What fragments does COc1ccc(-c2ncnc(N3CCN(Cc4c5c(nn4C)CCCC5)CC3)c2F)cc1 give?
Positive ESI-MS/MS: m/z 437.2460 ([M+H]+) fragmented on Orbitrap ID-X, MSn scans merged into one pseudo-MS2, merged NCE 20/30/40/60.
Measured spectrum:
mass/charge | INTENSITY | ion
:-: | :-: | :-:
53.0386 | 9 | C4H5+
67.0541 | 4 | C5H7+
79.0541 | 3 | C6H7+
80.0494 | 3 | C5H6N+
81.0698 | 4 | C6H9+
121.0759 | 41 | C7H9N2+
149.1071 | 100 | C9H13N2+
437.2458 | 30 | C24H30FN6O+
